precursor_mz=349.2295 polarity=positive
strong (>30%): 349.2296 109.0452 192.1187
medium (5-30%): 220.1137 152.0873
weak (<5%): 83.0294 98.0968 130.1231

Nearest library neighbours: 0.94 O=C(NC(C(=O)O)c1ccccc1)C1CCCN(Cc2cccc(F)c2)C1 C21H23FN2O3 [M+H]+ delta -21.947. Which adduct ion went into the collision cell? [M+H]+. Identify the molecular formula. C20H29FN2O2. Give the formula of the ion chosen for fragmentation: C20H30FN2O2+. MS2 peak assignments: 220.1137 C13H15FNO+, 192.1187 C12H15FN+, 152.0873 C9H11FN+, 109.0452 C7H6F+, 98.0968 C6H12N+. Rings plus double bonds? 7. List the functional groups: amide, methoxy, tertiary amine, benzene ring, piperidine, aryl fluoride. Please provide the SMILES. COC1CCCN(C(=O)C2CCCN(Cc3cccc(F)c3)C2)CC1. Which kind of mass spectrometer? Bruker timsTOF Pro 2. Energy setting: stepped 20/40/60 eV. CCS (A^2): 179.8.
